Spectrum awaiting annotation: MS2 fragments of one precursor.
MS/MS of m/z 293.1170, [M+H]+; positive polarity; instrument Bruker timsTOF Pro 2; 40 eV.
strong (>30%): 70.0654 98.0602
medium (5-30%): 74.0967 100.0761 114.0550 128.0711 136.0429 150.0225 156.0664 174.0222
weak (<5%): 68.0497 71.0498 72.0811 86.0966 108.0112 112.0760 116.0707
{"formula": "C11H20N2O5S", "smiles": "CCN(CC)S(=O)(=O)CC(=O)N1CCCC1C(=O)O", "name": "(2R)-1-[2-(diethylsulfamoyl)acetyl]pyrrolidine-2-carboxylic acid"}
